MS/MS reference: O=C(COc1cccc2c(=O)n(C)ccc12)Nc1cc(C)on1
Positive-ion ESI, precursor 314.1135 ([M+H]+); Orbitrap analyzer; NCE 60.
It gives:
91.0540 : 45 | 98.0472 : 49 "C4H6N2O+" | 145.0282 : 93 "C9H5O2+" | 147.0677 : 62 "C9H9NO+" | 159.0677 : 55 "C10H9NO+" | 174.0550 : 89 "C10H8NO2+" | 175.0628 : 100 "C10H9NO2+" | 176.0706 : 72 "C10H10NO2+"
